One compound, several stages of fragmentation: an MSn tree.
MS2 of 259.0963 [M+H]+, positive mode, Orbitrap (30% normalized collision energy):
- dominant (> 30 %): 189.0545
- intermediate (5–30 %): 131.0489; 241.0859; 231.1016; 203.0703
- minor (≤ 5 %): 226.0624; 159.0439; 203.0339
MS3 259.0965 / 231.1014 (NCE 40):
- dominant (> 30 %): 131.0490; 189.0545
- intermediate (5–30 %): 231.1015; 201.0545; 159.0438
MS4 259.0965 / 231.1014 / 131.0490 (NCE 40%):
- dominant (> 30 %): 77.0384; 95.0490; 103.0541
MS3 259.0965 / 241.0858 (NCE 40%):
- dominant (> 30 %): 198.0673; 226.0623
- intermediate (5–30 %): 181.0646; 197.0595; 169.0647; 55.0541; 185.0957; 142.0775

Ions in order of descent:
C15H15O4+, minus CO gives C14H15O3+, minus C5H8O2 gives C9H7O+
C15H15O4+, minus H2O gives C15H13O3+
Which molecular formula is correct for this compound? C15H14O4. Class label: Coumarins and derivatives. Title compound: Murrayone. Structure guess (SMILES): O(C)c1ccc2ccc(=O)oc2c1CC(=O)C(=C)C. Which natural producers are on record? Murraya gleniei, Murraya paniculata, Murraya exotica.
